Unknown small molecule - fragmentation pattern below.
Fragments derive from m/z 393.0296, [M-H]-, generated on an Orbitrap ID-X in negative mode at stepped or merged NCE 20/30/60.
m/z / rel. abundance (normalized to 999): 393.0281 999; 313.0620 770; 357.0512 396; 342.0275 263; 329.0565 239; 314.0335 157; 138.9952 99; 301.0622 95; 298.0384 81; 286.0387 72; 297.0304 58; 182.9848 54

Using [M-H]-, the arithmetic 393.0296 + 1.0073 gives 394.0369 Da for M.
With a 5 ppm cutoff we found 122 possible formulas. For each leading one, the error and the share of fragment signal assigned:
C17H12ClFN2O6 +0.2 ppm, 100%
C18H16ClO6P -1.1 ppm, 100%
C19H16Cl2O5 -1.5 ppm, 100%
Result: C19H16Cl2O5 (-1.5 ppm, RDBE 11). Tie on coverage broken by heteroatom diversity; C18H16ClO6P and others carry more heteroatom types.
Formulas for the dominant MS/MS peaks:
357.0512 C19H14ClO5-, loss of hydrogen chloride (ClH)
342.0275 C18H11ClO5-, loss of CH4Cl
329.0565 C18H14ClO4-, loss of CHClO
314.0335 C17H11ClO4-, loss of C2H4ClO
313.0620 C18H14ClO3-, loss of CHClO2
301.0622 C17H14ClO3-, loss of C2HClO2
298.0384 C17H11ClO3-, loss of C2H4ClO2
182.9848 C8H4ClO3-, loss of C11H11ClO2
138.9952 C7H4ClO-, loss of C12H11ClO4
Bond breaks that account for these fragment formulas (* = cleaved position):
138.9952 *c1cc(O)c(Cl)c(C)c1*
What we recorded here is Ustin II, with formula C19H16Cl2O5 and SMILES CC=C(C)c1c(Cl)c(O)c(C)c2c1Oc1cc(O)c(Cl)c(C)c1C(=O)O2.
Class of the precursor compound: Phenylpropanoids and polyketides / Depsides and depsidones
